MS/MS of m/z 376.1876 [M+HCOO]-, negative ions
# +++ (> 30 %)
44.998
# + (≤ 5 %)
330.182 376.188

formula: C18H25N3O3
fragments: 330.182 C18H24N3O3-
smiles: C1CCN(c2cccc(CNC(=O)N3CCCC(CO)C3)c2)C1=O
instrument: Orbitrap ID-X
collision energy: NCE 15/20/60 merged
